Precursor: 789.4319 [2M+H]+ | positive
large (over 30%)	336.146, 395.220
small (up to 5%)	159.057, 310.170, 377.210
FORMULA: C21H26N6O2
FRAGMENTS: 395.220 C21H27N6O2+; 336.146 C18H18N5O2+
RDBE: 12
SMILES: CC(C)NC(=O)c1cnn2c1CC(CNC(=O)c1ccc3c(c1)ncn3C)CC2
INSTRUMENT: Bruker timsTOF Pro 2
COLLISION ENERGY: 40 eV
CCS: 271.3
